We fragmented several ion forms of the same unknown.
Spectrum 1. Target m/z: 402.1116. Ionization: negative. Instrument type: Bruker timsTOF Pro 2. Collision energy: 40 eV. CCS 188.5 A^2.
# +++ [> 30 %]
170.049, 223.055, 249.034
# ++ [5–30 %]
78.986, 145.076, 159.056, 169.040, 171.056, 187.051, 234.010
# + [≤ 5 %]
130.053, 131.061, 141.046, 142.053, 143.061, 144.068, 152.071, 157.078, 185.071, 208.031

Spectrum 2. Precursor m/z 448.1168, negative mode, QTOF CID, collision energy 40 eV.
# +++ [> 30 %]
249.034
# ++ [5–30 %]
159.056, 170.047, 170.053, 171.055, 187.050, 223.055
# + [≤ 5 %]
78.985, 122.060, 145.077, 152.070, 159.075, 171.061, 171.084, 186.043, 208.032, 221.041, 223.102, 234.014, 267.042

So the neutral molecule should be 403.1189 from 402.1116 as [M-H]-; 403.1186 from 448.1168 as [M+HCOO]-.
- Formula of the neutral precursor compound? C19H21N3O5S
- Main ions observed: from the [M+HCOO]- precursor, 249.034 C11H9N2O3S-; 171.055 C10H7N2O-; 159.056 C9H7N2O-; 152.070 C8H10NO2-; 145.077 C9H9N2-
- Annotated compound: 1-[3-(furan-2-yl)morpholin-4-yl]-2-[2-(methanesulfonylmethyl)-1H-1,3-benzodiazol-1-yl]ethan-1-one
- Inferred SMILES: CS(=O)(=O)Cc1nc2ccccc2n1CC(=O)N1CCOCC1c1ccco1
